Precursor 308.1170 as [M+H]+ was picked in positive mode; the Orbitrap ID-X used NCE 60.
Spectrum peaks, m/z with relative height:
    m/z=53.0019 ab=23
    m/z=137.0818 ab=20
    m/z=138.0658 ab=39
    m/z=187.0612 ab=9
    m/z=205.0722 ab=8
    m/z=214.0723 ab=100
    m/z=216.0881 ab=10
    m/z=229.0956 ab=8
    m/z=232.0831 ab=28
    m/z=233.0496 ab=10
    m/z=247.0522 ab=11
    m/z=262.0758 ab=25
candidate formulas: C10H21ClF3N3S (+0.1 ppm), C13H17N5O2S (-1.9 ppm), C14H23Cl2NO2 (-2.8 ppm); 20 CHNOPSFCl formulas within 5 ppm
formula: C13H17N5O2S
fragments: 262.0758 C11H12N5OS+, 233.0496 C10H9N4OS+, 232.0831 C10H10N5O2+, 216.0881 C10H10N5O+, 214.0723 C10H8N5O+, 138.0658 C6H8N3O+, 53.0019 C3HO+
neutral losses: C2H6O (ethanol) to 262.0758
smiles: CCOC(=O)c1cnc(SC)nc1Nc1cc(C)nn1C
name: ethyl 4-[(1,3-dimethyl-1H-pyrazol-5-yl)amino]-2-(methylsulfanyl)-5-pyrimidinecarboxylate
